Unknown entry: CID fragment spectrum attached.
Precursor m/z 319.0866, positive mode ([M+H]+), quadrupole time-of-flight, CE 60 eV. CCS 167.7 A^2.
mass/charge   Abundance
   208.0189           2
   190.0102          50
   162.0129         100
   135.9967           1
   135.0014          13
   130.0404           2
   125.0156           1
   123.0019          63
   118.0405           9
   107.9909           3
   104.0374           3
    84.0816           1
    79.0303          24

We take [M+H]+, so the intact neutral weighs 319.0866 - 1.0073 = 318.0793 Da.
The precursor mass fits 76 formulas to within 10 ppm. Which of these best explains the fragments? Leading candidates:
C14H14N4O3S +2.1 ppm, 100%
C12H19N2O4PS -3.1 ppm, 100%
C13H19ClN2O3S -3.7 ppm, 100%
C9H15ClN8OS +4.8 ppm, 100%
C8H16F2N4O5S -5.1 ppm, 90%
Candidate C14H14N4O3S preferred (+2.1 ppm, RDBE 10); candidates such as C12H19N2O4PS achieve the same coverage only with more heteroatom kinds.
Subformula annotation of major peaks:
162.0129 C7H4N3S+, loss of C7H11NO3
135.0014 C6H3N2S+, loss of C8H12N2O3
123.0019 C5H3N2S+, loss of C9H12N2O3
79.0303 C4H3N2+, loss of C10H12N2O3S
Fragment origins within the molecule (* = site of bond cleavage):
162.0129 *c1csc(-c2ncccn2)n1
79.0303 *c1ncccn1
So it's c1(-c2ncccn2)nc(C(=O)N2CCCC(C(=O)O)C2)cs1, which fits C14H14N4O3S.
